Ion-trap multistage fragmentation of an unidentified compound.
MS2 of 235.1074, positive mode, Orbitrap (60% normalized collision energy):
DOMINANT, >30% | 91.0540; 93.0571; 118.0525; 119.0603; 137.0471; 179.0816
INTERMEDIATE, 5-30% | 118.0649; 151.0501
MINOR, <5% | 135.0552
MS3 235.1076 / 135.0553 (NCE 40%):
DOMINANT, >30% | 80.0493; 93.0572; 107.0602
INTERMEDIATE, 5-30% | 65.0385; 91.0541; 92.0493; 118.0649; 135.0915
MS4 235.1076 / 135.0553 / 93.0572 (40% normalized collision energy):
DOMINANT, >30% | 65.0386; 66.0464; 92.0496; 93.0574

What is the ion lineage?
C12H15N2O3+, minus C5H8O2 gives C7H7N2O+, minus CNO gives C6H7N+
Which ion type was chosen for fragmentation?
[M+H]+
Provide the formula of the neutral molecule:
C12H14N2O3
Can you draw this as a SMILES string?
CC1Nc2ccc(C(=O)O)cc2NC(=O)C1C
